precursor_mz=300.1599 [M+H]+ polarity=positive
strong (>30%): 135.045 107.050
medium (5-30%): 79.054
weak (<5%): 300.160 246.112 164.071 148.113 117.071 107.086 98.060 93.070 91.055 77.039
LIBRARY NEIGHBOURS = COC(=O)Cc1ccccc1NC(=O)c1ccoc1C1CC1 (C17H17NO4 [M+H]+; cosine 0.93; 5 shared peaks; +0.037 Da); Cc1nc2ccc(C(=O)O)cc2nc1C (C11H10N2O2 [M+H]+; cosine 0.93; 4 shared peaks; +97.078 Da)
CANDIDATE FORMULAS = C11H27ClN3O2P (-1.1 ppm), C13H24F3NOS (-1.5 ppm), C18H21NO3 (+1.6 ppm), C13H21F4NO2 (+6.0 ppm), C11H26FN3OS2 (+8.3 ppm); 26 CHNOPSFCl formulas within 10 ppm
FORMULA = C18H21NO3
DIAGNOSTIC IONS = 77.039 = phenyl
SMILES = c1cc(CN(C)C(=O)C2C3C4CCC(C4)C23)ccc1C(=O)O
INSTRUMENT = Bruker timsTOF Pro 2
COLLISION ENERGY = 40 eV
CCS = 174.7
